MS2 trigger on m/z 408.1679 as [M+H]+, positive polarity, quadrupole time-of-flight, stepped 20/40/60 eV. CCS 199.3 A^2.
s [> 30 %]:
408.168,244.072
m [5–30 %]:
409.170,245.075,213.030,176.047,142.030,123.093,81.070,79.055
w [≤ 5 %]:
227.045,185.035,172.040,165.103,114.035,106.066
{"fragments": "244.072 C12H10N3O3+, 213.030 C11H5N2O3+, 123.093 C7H11N2+, 81.070 C6H9+, 79.055 C6H7+", "formula": "C21H21N5O4", "groups": "amide, pyridine, furan", "smiles": "Cc1nc(C2(NC(=O)c3cc(-c4ccco4)nc4onc(C)c34)CCCCC2)no1"}
